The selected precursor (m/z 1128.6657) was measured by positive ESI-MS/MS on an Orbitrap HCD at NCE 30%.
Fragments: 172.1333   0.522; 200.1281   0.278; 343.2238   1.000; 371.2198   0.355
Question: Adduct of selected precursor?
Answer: [M+NH4]+
Question: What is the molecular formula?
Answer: C54H90N6O18
Question: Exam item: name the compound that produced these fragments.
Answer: valinomycin
Question: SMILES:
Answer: CC1OC(=O)C(C(C)C)NC(=O)C(C(C)C)OC(=O)C(C(C)C)NC(=O)C(C)OC(=O)C(C(C)C)NC(=O)C(C(C)C)OC(=O)C(C(C)C)NC(=O)C(C)OC(=O)C(C(C)C)NC(=O)C(C(C)C)OC(=O)C(C(C)C)NC1=O
Question: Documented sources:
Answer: Streptomyces griseus, Streptomyces tsusimaensis, Streptomyces microflavus and 7 more
